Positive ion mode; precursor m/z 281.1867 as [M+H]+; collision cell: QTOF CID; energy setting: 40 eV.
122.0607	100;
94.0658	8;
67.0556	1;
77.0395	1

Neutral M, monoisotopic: 280.1787. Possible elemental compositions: C15H24N2O3 (+2.6 ppm), C13H29O4P (-3.3 ppm), C13H21FN6 (-6.2 ppm); 13 CHNOPSFCl formulas within 10 ppm. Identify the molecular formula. C15H24N2O3. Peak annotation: 122.0607 C7H8NO+, 94.0658 C6H8N+. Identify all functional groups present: amide, alcohol. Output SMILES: C(CO)C(NC(=O)c1ccc(C)n1C)C1CCOCC1.
